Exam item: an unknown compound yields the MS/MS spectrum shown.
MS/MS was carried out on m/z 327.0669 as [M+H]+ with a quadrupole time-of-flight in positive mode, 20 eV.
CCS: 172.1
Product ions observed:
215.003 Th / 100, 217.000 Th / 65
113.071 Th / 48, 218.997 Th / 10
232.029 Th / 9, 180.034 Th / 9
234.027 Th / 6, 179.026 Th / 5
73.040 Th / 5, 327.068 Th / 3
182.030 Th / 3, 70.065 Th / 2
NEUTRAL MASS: 326.0589
PRECURSOR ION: C15H17Cl2N2O2+
FRAGMENTS: 232.029 C10H12Cl2NO+; 215.003 C10H9Cl2O+; 179.026 C10H8ClO+; 113.071 C5H9N2O+; 73.040 C2H5N2O+
FORMULA: C15H16Cl2N2O2
SMILES: C#CCCNC(=O)NC1CCCOc2c1ccc(Cl)c2Cl
NAME: 3-(but-3-yn-1-yl)-1-(8,9-dichloro-2,3,4,5-tetrahydro-1-benzoxepin-5-yl)urea
